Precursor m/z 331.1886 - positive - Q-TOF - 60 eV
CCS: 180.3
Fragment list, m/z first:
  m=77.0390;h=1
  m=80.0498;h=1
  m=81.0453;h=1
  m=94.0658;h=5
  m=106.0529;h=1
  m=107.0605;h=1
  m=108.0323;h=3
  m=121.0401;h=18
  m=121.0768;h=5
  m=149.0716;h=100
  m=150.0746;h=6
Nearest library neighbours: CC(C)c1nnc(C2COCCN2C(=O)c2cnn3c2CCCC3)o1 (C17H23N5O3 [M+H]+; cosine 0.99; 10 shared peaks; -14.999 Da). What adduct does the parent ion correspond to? [M+H]+. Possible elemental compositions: C11H25F3N6S (-0.1 ppm), C10H28Cl2N8 (-0.2 ppm), C16H22N6O2 (+2.7 ppm), C13H26ClF3N4 (+4.6 ppm); 37 CHNOPSFCl formulas within 10 ppm. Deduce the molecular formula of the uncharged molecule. C16H22N6O2. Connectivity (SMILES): COC1CC(c2nc(C)n[nH]2)N(C(=O)c2cnn3c2CCCC3)C1.
